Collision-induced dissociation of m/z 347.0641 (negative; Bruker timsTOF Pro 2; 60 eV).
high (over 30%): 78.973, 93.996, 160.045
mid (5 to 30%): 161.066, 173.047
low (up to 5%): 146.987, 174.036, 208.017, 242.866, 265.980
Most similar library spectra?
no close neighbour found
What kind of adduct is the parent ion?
[M-H]-
Candidate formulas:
C14H18ClFN2O3S (+0.9 ppm), C15H8N8O3 (-1.6 ppm), C9H13ClF4N6O2 (-3.1 ppm), C14H20O6S2 (+3.6 ppm), C18H12N4O2S (+9.4 ppm); 117 CHNOPSFCl formulas within 10 ppm
From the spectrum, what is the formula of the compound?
C14H18ClFN2O3S
Assigned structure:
c1c(F)ccc(C(=O)NCC2CCCC2NS(C)(=O)=O)c1Cl
